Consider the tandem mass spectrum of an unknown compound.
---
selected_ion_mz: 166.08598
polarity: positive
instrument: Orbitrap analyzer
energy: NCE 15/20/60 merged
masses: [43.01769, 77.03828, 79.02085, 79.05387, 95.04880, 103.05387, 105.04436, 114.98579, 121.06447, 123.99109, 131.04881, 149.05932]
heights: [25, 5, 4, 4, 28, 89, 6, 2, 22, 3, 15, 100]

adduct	[M+H]+
neutral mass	165.0790
precursor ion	C9H12NO2+
fragments	149.05932 C9H9O2+; 103.05387 C8H7+; 43.01769 C2H3O+
neutral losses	H3N (ammonia) to 149.05932
diagnostic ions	77.03828 = phenyl
formula	C9H11NO2
rdbe	5
class	Carboxylic acids and derivatives
groups	carboxylic acid, primary amine, benzene ring
smiles	CC(N)(C(=O)O)c1ccccc1
